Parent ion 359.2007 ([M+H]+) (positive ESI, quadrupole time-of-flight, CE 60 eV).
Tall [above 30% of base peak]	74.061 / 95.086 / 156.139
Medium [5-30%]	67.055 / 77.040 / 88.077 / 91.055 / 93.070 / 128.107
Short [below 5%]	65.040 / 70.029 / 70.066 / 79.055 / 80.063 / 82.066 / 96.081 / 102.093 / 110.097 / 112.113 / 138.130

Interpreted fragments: 156.139 C9H18NO+; 95.086 C7H11+; 74.061 C3H8NO+
What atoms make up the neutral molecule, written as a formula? C17H30N2O4S
Rings/DBs: 4
What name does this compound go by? 6-cyclobutyl-N-[2-(1,1-dioxo-1lambda6-thian-4-yl)ethyl]-1,4-oxazepane-4-carboxamide
Structure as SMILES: O=C(NCCC1CCS(=O)(=O)CC1)N1CCOCC(C2CCC2)C1
